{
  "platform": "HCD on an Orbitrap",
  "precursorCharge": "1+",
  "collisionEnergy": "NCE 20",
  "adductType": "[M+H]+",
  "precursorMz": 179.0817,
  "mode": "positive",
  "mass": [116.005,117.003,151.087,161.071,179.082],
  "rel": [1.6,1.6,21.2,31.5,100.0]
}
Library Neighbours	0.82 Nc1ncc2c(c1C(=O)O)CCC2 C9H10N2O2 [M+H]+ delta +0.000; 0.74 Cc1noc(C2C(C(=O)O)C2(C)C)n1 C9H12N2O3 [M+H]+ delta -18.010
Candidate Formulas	C9H10N2O2 (+1.1 ppm)
Formula	C9H10N2O2
Fragments	161.071 C9H9N2O+; 151.087 C8H11N2O+
Name	5,6,7,8-tetrahydro-1,5-naphthyridine-2-carboxylic acid
Smiles	O=C(O)c1ccc2c(n1)CCCN2
